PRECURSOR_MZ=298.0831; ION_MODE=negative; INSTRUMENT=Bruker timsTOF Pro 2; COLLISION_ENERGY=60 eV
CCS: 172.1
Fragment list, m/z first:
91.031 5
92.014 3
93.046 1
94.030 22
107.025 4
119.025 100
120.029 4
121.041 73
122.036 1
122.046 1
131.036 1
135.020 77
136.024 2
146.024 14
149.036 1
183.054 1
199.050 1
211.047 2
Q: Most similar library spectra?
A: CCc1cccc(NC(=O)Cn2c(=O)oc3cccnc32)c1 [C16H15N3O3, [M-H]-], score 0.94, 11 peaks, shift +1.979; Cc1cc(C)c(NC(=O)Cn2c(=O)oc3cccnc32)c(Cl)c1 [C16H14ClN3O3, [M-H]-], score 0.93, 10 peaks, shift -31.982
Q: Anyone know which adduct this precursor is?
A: [M-H]-
Q: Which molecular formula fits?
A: C15H13N3O4
Q: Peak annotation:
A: 135.020 C6H3N2O2-; 121.041 C6H5N2O-; 119.025 C6H3N2O-
Q: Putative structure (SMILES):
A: COc1cccc(NC(=O)Cn2c(=O)oc3cccnc32)c1
